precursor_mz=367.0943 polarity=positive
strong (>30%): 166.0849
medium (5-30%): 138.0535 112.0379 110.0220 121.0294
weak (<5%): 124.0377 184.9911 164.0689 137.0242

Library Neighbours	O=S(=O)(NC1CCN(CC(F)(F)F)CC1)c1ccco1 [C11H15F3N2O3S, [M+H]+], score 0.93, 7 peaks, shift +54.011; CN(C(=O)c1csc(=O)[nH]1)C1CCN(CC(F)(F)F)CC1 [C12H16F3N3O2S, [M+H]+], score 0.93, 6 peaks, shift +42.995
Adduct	[M+H]+
Formula	C14H17F3N2O4S
Precursor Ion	C14H18F3N2O4S+
Smiles	O=S(=O)(NC1CCN(CC(F)(F)F)CC1)c1ccc2c(c1)OCO2
Instrument	Bruker timsTOF Pro 2
Collision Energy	40 eV
Ccs	174.3
